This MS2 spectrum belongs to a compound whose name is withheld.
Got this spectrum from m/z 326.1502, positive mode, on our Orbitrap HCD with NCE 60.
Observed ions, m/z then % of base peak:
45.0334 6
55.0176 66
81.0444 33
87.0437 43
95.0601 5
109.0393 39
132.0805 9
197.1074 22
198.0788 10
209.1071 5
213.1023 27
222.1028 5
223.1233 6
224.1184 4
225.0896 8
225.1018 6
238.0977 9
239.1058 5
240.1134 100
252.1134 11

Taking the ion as [M+H]+, the neutral mass is 326.1502 - 1.0073 = 325.1429 Da.
20 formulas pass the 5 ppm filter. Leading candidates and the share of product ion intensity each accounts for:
C9H21FN7O3P +0.5 ppm, 96%
C18H19N3O3 +0.9 ppm, 100%
C10H23N5O5S +2.9 ppm, 88%
C12H20N7O2P +4.0 ppm, 100%
Candidate C18H19N3O3 preferred (+0.9 ppm, RDBE 11); candidates such as C12H20N7O2P achieve the same coverage only with more heteroatom kinds.
Candidate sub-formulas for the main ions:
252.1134 C15H14N3O+, loss of C3H6O2
240.1134 C14H14N3O+, loss of C4H6O2
238.0977 C14H12N3O+, loss of C4H8O2
224.1184 C14H14N3+, loss of C4H6O3
222.1028 C14H12N3+, loss of C4H8O3
87.0437 C4H7O2+, loss of C14H13N3O
55.0176 C3H3O+, loss of C15H17N3O2
45.0334 C2H5O+, loss of C16H15N3O2
For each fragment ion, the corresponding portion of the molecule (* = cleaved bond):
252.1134 *Cn1ccn2nc(-c3ccc(C)c(C)c3)cc2c1=O
240.1134 *n1ccn2nc(-c3ccc(C)c(C)c3)cc2c1=O
238.0977 *n1ccn2nc(-c3ccc(C)c(C)c3)cc2c1=O
87.0437 *CCC(=O)OC
The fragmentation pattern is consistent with COC(=O)CCn1ccn2nc(-c3ccc(C)c(C)c3)cc2c1=O, formula C18H19N3O3.
Exact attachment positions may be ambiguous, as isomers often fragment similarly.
